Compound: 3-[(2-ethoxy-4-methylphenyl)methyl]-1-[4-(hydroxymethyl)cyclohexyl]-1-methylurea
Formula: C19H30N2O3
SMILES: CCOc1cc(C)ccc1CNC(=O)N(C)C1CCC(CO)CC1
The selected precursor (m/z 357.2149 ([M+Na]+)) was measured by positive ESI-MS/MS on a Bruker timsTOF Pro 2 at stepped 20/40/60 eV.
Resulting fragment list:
```text
149.097/100 "C10H13O+"
105.070/74 "C8H9+"
77.038/10 "C6H5+"
121.101/10 "C9H13+"
121.066/7 "C8H9O+"
79.053/4 "C6H7+"
133.064/3 "C9H9O+"
91.056/3 "C7H7+"
161.094/3 "C9H14NaO+"
121.062/3 "C6H10NaO+"
355.201/3
```
Collision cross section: 187.6
